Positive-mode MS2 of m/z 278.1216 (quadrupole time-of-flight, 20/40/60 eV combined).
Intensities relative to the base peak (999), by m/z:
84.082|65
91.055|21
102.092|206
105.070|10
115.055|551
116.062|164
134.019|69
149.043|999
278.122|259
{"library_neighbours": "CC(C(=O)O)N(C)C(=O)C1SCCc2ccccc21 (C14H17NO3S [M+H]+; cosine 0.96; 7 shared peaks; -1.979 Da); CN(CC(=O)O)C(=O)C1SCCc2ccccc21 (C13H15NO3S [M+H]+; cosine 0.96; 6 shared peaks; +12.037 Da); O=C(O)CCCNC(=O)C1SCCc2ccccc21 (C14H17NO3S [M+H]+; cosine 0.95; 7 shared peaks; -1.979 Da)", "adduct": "[M+H]+", "candidate_formulas": "C13H13F2N5 (+1.5 ppm), C15H19NO2S (+2.4 ppm), C12H18ClF2N3 (-5.1 ppm), C10H20ClN5S (+5.5 ppm), C9H19ClF3N3O (-9.2 ppm); 18 CHNOPSFCl formulas within 10 ppm", "formula": "C15H19NO2S", "smiles": "O=C(C1SCCc2ccccc21)N1CCCC1CO"}
